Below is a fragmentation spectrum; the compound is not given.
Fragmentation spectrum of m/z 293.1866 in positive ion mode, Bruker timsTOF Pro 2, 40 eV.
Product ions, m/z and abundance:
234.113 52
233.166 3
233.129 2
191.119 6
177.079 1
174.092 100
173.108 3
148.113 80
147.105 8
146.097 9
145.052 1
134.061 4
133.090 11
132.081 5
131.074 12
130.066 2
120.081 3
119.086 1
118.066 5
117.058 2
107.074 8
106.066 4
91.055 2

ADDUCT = [M+H]+
FORMULA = C16H24N2O3
SMILES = CCC(Nc1ccc(C(=O)NC(C)C)c(C)c1)C(=O)OC
NAME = methyl 2-({3-methyl-4-[(propan-2-yl)carbamoyl]phenyl}amino)butanoate
